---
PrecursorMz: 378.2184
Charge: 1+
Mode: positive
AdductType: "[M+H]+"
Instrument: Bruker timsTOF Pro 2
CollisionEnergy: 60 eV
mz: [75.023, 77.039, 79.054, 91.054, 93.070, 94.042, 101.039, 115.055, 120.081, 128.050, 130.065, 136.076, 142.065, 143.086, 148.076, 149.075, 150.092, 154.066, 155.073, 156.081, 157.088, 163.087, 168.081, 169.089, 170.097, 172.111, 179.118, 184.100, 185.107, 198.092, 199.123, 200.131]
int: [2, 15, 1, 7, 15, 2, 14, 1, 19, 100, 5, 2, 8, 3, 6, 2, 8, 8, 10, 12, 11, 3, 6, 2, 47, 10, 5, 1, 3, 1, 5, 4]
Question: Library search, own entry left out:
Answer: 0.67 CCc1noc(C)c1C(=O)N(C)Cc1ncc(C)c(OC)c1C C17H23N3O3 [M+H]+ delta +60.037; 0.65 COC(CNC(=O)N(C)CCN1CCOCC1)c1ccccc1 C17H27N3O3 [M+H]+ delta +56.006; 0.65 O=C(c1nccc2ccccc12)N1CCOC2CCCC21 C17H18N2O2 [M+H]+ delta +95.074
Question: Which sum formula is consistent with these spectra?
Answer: C23H27N3O2
Question: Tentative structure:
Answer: COc1c(C)cnc(CN(C)C(=O)c2cc(C(C)C)nc3ccccc23)c1C
